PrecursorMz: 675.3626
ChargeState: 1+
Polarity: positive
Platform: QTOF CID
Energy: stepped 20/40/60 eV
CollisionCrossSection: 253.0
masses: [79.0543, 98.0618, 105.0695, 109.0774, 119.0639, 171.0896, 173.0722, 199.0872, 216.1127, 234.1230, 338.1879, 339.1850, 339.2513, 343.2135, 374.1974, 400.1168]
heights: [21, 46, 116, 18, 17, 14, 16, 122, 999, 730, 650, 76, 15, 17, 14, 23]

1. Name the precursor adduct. [2M+H]+
2. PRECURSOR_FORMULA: C40H47N6O4+
3. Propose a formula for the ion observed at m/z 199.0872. C12H11N2O+
4. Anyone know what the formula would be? C20H23N3O2
5. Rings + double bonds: 11
6. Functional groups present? amide; lactam; aniline nitrogen; benzene ring
7. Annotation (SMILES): c1(NC(=O)C2CCCC(=O)N2)ccccc1NC(C)c1ccccc1
8. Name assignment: 6-oxo-N-{2-[(1-phenylethyl)amino]phenyl}piperidine-2-carboxamide
